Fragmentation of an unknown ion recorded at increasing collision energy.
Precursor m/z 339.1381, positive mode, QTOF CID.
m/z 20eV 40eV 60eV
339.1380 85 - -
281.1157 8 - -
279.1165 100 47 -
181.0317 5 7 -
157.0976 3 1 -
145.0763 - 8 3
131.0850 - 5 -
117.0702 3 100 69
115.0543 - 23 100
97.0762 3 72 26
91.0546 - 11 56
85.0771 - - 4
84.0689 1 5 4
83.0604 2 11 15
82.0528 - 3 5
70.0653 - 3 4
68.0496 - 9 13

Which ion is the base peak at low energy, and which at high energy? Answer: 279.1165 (C14H19N2O2S+) and 115.0543 (C9H7+), respectively.
Adduct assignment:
[M+H]+
Product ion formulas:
279.1165 C14H19N2O2S+; 117.0702 C9H9+; 115.0543 C9H7+; 97.0762 C5H9N2+; 91.0546 C7H7+; 83.0604 C4H7N2+; 68.0496 C4H6N+
Formula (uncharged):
C16H22N2O4S
Please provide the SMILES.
COCC(=O)N1CCN(S(=O)(=O)c2ccc3c(c2)CCC3)CC1
